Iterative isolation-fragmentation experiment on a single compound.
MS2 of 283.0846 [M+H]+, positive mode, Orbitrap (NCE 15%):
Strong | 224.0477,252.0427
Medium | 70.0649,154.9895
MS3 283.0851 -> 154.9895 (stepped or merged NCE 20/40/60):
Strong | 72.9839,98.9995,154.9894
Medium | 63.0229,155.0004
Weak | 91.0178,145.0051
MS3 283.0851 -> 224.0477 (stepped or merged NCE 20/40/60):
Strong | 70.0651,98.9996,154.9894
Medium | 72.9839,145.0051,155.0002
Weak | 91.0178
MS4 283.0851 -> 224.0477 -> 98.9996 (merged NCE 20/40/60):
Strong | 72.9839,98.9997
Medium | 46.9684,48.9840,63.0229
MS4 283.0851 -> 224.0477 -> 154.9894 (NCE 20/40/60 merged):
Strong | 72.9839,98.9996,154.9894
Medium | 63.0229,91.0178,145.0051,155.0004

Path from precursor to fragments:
C13H16ClN2O3+ -(C6H12N2O)-> C7H4ClO2+
C13H16ClN2O3+ -(C2H5NO)-> C11H11ClNO2+ -(C6H7NO2)-> C5H4Cl+
C13H16ClN2O3+ -(C2H5NO)-> C11H11ClNO2+ -(C4H7N)-> C7H4ClO2+
Assigned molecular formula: C13H15ClN2O3
Please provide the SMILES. c1c(C(=O)N2CCCC2C(=O)NC)ccc(O)c1Cl
What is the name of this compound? 1-(3-chloro-4-hydroxybenzoyl)-N-methylpyrrolidine-2-carboxamide
